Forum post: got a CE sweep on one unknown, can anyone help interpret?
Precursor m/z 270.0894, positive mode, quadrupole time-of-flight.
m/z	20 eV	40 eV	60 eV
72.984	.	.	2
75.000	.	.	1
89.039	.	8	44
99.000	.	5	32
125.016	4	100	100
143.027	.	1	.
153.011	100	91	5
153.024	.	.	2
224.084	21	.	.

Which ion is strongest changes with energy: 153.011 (C8H6ClO+) at the low end, 125.016 (C7H6Cl+) at the high end.
1. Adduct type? [M+H]+
2. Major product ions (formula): 224.084 C12H15ClNO+, 153.011 C8H6ClO+, 125.016 C7H6Cl+, 89.039 C7H5+
3. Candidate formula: C13H16ClNO3
4. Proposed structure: Cc1cc(Cl)cc(C(=O)NC(C(=O)O)C(C)C)c1
5. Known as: (2R)-2-[(3-chloro-5-methylphenyl)formamido]-3-methylbutanoic acid
